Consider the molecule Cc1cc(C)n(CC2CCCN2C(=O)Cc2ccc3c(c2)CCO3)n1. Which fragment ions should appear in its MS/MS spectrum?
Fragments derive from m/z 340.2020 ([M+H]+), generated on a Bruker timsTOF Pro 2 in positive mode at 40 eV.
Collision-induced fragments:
84.081: 39
133.065: 53
180.150: 3
214.123: 5
244.134: 100
CCS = 185.3
